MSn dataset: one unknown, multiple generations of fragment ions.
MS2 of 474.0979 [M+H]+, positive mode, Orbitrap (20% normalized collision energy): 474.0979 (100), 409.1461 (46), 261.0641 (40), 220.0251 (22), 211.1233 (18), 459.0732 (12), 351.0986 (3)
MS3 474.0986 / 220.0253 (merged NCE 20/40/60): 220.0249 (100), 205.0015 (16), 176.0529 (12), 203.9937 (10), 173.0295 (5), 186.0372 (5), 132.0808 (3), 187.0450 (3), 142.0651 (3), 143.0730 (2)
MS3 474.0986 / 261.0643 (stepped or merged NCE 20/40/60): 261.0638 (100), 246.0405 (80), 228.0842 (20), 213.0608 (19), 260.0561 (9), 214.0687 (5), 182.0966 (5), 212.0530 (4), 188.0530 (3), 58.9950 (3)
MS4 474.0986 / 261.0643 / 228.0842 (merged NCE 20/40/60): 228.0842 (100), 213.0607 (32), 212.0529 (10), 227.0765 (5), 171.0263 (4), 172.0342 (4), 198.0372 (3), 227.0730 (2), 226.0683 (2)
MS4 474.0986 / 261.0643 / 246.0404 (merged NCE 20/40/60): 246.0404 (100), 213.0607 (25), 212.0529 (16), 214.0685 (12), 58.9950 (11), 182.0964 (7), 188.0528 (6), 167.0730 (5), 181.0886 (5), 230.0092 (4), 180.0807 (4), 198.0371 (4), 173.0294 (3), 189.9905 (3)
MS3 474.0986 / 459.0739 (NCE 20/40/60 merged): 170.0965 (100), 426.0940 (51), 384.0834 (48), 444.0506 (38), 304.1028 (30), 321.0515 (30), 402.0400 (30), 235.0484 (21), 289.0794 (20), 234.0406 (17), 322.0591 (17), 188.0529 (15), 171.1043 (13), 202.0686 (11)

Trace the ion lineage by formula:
C22H24N3O3S3+, minus CH3 gives C21H21N3O3S3+
Chemical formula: C22H23N3O3S3
Class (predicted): Benzenoids > Benzene and substituted derivatives > Benzenesulfonamides
Structure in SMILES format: N(c1ccc(S(=O)(=O)NC(C)=O)cc1)=c1ssc2c1-c1cc(C)ccc1N(C)C2(C)C
Common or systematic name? N-[4-[(4,4,5,8-tetramethyldithiolo[3,4-c]quinolin-1-ylidene)amino]phenyl]sulfonylacetamide
